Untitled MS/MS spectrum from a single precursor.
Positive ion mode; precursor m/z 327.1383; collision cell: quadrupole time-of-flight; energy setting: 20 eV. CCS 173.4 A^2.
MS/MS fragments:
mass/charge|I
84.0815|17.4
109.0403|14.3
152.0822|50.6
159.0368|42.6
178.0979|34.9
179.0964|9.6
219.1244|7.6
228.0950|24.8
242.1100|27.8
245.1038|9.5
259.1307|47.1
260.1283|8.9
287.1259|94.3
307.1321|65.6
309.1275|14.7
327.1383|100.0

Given [M+H]+, one obtains M = 327.1383 - 1.0073 = 326.1310 Da.
Accurate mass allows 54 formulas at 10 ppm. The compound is C13H16F2N6O2 (+2.3 ppm, 8 rings plus double bonds).
Product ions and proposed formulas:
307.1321 C13H16FN6O2+, loss of hydrogen fluoride (FH)
287.1259 C13H15N6O2+, loss of F2H2
259.1307 C12H15N6O+, loss of CH2F2O
159.0368 C6H5F2N2O+, loss of C7H12N4O
152.0822 C7H10N3O+, loss of C6H7F2N3O
Proposed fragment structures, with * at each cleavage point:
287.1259 *C(*)n1nc(C(=O)N2CCCCC2c2nc(=O)[nH][nH]2)cc1C
159.0368 *C(=O)c1cc(C)n(C(F)F)n1
152.0822 *CCCCC(*)c1nc(=O)[nH][nH]1
Output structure Cc1cc(C(=O)N2CCCCC2c2nc(=O)[nH][nH]2)nn1C(F)F, formula C13H16F2N6O2.
